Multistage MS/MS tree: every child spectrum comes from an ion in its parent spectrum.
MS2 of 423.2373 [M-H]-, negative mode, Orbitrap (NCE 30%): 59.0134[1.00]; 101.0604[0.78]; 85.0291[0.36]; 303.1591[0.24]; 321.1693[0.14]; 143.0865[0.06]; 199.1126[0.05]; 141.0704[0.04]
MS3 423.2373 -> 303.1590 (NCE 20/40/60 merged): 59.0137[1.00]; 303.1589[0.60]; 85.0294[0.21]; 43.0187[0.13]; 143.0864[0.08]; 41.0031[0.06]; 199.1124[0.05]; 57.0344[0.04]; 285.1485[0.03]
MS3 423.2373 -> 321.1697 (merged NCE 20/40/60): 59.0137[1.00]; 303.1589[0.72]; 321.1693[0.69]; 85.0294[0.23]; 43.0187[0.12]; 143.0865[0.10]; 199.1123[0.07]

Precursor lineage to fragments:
C23H35O7- -(C5H12O3)-> C18H23O4-
C23H35O7- -(C5H10O2)-> C18H25O5-
{"formula": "C23H36O7", "class": "Medium-chain hydroxy acids and derivatives", "smiles": "CCC(C)C(=O)OC1CC(O)C=C2C=CC(C)C(CCC(O)CC(O)CC(=O)O)C21", "name": "pravastatin"}
